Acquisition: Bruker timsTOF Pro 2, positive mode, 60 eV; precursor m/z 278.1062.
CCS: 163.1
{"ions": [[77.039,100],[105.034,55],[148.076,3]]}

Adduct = [M+H]+
Candidate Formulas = C14H16ClN3O (+2.6 ppm), C9H16ClF4N3 (+7.3 ppm), C7H10F3N9 (-7.9 ppm); 28 CHNOPSFCl formulas within 10 ppm
Formula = C14H16ClN3O
Rdbe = 8
Groups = amide; benzene ring; pyrazole; aryl chloride
Smiles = Cc1nn(CCNC(=O)c2ccccc2)c(C)c1Cl
Name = N-[2-(4-chloro-3,5-dimethyl-1H-pyrazol-1-yl)ethyl]benzamide
